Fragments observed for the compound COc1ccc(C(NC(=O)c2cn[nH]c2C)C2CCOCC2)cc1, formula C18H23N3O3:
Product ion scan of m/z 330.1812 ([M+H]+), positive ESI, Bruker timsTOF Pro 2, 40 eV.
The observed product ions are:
high (over 30%) | 121.066, 159.081
mid (5 to 30%) | 83.061, 97.065, 109.041, 144.058, 146.072, 158.074, 161.096, 172.089, 175.113, 187.112
CCS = 193.1
